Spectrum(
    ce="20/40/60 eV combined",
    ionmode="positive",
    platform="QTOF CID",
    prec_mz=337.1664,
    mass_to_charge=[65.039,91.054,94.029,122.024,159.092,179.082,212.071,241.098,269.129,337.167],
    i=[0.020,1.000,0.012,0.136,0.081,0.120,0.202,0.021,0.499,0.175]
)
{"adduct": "[M+H]+", "formula": "C19H20N4O2", "smiles": "O=C(NCCCn1ccnc1)c1ccc(OCc2ccccc2)nc1", "name": "6-(benzyloxy)-N-[3-(1H-imidazol-1-yl)propyl]pyridine-3-carboxamide"}
